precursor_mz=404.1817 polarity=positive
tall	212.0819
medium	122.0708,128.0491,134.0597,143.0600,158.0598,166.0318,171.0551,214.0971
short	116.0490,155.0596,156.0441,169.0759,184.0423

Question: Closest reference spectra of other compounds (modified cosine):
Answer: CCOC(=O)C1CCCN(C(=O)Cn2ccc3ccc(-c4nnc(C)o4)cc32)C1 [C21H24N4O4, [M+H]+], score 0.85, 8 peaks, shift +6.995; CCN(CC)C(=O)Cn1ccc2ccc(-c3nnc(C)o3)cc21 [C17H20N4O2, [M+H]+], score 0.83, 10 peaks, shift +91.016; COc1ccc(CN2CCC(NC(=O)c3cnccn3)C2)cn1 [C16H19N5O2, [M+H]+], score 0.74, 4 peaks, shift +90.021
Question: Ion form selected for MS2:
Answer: [M+H]+
Question: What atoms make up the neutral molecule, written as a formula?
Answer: C21H21N7O2
Question: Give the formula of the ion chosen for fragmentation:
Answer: C21H22N7O2+
Question: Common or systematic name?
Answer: 2-[6-(5-METHYL-1,3,4-OXADIAZOL-2-YL)-1H-INDOL-1-YL]-1-[4-(PYRIMIDIN-2-YL)PIPERAZIN-1-YL]ETHAN-1-ONE
Question: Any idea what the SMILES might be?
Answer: Cc1nnc(-c2ccc3ccn(CC(=O)N4CCN(c5ncccn5)CC4)c3c2)o1
Question: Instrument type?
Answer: Orbitrap ID-X
Question: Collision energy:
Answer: NCE 60%
